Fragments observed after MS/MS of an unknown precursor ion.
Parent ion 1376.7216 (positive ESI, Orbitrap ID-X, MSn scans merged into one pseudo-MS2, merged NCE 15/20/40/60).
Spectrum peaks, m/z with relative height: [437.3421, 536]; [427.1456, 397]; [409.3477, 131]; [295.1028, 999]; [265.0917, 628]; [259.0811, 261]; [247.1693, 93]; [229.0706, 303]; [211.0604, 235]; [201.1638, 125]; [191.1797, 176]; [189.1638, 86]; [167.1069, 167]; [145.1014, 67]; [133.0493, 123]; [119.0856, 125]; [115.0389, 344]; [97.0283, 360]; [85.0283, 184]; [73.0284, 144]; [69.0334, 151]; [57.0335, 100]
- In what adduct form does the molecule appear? [M+NH4]+
- Product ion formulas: 295.1028 C11H19O9+; 265.0917 C10H17O8+; 229.0706 C10H13O6+; 115.0389 C5H7O3+; 97.0283 C5H5O2+
- Neutral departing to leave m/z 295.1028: C56H91NO19
- Write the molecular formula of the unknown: C67H106O28
- Substructures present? carboxylic acid, ester, alcohol, glycoside
- Structure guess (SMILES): C=CC(C)(O)CCC=C(C)C(=O)OC1CC2(C(=O)O)CCC3(C)C(=CCC4C5(C)CCC(OC6OC(COC7OCC(O)C(O)C7O)C(O)C(OC7OCC(O)C(O)C7O)C6OC6OC(CO)C(O)C(O)C6OC6OCC(O)C(O)C6O)C(C)(C)C5CCC43C)C2CC1(C)C
